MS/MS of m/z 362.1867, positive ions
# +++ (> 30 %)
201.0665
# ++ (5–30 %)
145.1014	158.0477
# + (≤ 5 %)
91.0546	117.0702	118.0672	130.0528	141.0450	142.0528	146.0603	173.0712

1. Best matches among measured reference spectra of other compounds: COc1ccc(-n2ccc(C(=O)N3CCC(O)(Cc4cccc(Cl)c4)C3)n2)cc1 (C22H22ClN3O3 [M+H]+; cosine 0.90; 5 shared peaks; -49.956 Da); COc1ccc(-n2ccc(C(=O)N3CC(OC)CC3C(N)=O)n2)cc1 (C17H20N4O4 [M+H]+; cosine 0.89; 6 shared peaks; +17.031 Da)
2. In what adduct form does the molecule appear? [M+H]+
3. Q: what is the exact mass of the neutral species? 361.1790
4. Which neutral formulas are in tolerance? C16H28ClF4NO (-0.4 ppm), C22H23N3O2 (+1.1 ppm), C16H29Cl2N5 (-1.6 ppm), C14H24FN5O5 (+9.1 ppm); 57 CHNOPSFCl formulas within 10 ppm
5. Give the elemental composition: C22H23N3O2
6. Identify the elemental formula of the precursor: C22H24N3O2+
7. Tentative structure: COc1ccc(-n2ccc(C(=O)NCC3(C)Cc4ccccc4C3)n2)cc1
8. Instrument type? Bruker timsTOF Pro 2
9. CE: 40 eV
10. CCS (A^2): 191.5
